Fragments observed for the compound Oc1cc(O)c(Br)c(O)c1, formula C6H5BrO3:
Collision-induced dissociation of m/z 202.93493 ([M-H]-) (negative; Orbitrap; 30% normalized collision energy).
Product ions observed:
peaks <- data.frame(mz = c(78.91818, 95.01311, 123.00802, 202.93382),
  intensity = c(100, 10, 28, 22))
